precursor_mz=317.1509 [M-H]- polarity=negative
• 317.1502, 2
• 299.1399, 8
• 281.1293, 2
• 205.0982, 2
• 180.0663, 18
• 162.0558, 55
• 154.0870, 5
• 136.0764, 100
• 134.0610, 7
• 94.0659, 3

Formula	C17H22N2O4
Precursor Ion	C17H21N2O4-
Fragments	299.1399 C17H19N2O3-, 180.0663 C9H10NO3-, 162.0558 C9H8NO2-, 136.0764 C8H10NO-, 134.0610 C8H8NO-
Groups	carboxylic acid, amide, pyridine
Smiles	Cc1cc(C)c(CC(=O)NC2CC3CC(C(=O)O)CC32)c(=O)[nH]1
Instrument	Bruker timsTOF Pro 2
Collision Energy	40 eV
Ccs	172.1
